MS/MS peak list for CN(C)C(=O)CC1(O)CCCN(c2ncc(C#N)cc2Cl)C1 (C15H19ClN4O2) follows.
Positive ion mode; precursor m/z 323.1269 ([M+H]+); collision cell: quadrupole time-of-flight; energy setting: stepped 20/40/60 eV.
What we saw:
BIG PEAKS, > 30 % at m/z 305.118, 232.065.
MID-SIZE PEAKS, 5–30 % at m/z 323.128, 216.034, 166.018, 140.108, 136.991.
SMALL PEAKS, ≤ 5 % at m/z 77.040.
CCS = 172.6
